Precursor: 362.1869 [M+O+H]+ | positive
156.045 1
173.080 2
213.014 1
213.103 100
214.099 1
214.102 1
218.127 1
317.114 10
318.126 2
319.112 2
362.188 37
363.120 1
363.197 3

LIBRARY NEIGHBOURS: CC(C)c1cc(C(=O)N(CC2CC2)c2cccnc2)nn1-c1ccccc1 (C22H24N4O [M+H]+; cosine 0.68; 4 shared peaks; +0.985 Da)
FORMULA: C22H23N3O
PRECURSOR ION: C22H24N3O2+
FRAGMENTS: 213.103 C13H13N2O+
SMILES: O=C(NCCCN1CCc2ccccc2C1)c1cccc2cccnc12
NAME: N-[3-(1,2,3,4-tetrahydroisoquinolin-2-yl)propyl]quinoline-8-carboxamide
INSTRUMENT: Bruker timsTOF Pro 2
COLLISION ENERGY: 20 eV
CCS: 189.8
